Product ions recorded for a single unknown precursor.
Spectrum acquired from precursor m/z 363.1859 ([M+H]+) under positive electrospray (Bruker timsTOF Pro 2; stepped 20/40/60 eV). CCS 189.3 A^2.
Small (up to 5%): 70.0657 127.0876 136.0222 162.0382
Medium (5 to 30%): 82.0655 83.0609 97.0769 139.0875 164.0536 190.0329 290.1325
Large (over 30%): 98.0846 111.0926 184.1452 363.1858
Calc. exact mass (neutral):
362.1776
Formula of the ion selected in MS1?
C18H27N4O2S+
The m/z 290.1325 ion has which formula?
C15H20N3OS+
Neutral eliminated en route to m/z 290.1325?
C3H7NO
Molecular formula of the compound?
C18H26N4O2S
Rings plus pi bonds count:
8
Functional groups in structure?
amide, tertiary amine, thioether, benzene ring, piperazine
SMILES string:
CN(C)C(=O)CN1CCN(CC(=O)N2CCSc3ccccc32)CC1
